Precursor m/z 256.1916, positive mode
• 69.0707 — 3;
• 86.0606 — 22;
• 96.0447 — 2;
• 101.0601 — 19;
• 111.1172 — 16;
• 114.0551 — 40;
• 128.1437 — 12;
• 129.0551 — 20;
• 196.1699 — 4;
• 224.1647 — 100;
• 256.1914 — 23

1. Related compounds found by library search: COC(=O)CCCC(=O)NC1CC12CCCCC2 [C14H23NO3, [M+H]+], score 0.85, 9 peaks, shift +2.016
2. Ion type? [M+H]+
3. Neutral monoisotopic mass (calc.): 255.1834
4. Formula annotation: C14H25NO3
5. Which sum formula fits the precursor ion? C14H26NO3+
6. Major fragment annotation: 224.1647 C13H22NO2+, 129.0551 C6H9O3+, 114.0551 C5H8NO2+, 101.0601 C5H9O2+, 86.0606 C4H8NO+
7. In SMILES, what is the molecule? COC(=O)CCCC(=O)NC1CCC(C)(C)CC1
8. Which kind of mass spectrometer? Bruker timsTOF Pro 2
9. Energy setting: stepped 20/40/60 eV
10. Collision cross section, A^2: 164.7
